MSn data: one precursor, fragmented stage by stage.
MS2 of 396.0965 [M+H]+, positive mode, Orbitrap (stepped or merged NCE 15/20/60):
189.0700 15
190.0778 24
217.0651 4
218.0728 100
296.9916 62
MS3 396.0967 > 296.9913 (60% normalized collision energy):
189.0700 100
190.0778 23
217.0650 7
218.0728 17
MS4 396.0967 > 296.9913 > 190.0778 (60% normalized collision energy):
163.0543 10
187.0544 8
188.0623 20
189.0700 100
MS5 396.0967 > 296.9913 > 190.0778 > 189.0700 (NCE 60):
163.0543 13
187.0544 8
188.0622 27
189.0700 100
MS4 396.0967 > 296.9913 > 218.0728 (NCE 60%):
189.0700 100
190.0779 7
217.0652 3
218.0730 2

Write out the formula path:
C22H23BrNO+ -(C6H13N)-> C16H10BrO+ -(CBrO)-> C15H10+ -(H)-> C15H9+
C22H23BrNO+ -(C6H13N)-> C16H10BrO+ -(Br)-> C16H10O+
formula	C22H22BrNO
class	Benzenoids > Indanes > Indanones
smiles	O=C1C(=Cc2ccccc2)C(NC2CCCCC2)c2cc(Br)ccc21
